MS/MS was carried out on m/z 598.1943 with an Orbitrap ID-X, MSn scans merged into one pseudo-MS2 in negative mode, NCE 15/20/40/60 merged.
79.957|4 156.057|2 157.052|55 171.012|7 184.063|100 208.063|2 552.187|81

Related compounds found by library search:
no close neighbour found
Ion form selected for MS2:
[M+HCOO]-
Empirical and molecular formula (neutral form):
C26H23F4N9O
What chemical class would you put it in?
Pyridinecarboxylic acids and derivatives
Canonical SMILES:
FC(F)(F)c1nccc(C(=O)N2CCC(N3CC(CC#N)(n4cc(-c5ncnc6[nH]ccc56)cn4)C3)CC2)c1F
Best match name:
Itacitinib
